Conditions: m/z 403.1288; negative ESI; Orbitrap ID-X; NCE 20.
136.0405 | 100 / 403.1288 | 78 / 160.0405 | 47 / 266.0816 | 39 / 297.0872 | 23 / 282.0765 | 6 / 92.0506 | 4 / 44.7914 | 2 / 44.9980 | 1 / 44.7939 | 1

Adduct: [M-H]-
Formula: C23H20N2O5
Fragments: 266.0816 C16H12NO3-, 160.0405 C9H6NO2-, 136.0405 C7H6NO2-
Rdbe: 15
Name: bentiromide
Smiles: O=C(O)c1ccc(NC(=O)C(Cc2ccc(O)cc2)NC(=O)c2ccccc2)cc1
